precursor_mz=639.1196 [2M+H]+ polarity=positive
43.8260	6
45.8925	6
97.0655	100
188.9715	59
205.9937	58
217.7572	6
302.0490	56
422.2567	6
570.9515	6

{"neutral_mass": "319.0548", "formula": "C12H17NO5S2", "fragments": "205.9937 C6H8NO3S2+, 97.0655 C6H9O+", "smiles": "CCCC(CNC(=O)c1ccc(S(C)(=O)=O)s1)C(=O)O", "instrument": "Bruker timsTOF Pro 2", "collision_energy": "60 eV", "ccs": "232.6"}
